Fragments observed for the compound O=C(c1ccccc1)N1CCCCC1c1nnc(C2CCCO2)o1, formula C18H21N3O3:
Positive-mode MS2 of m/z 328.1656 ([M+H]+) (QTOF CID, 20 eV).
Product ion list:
328.167 23
245.092 5
188.108 86
105.034 100
77.039 3
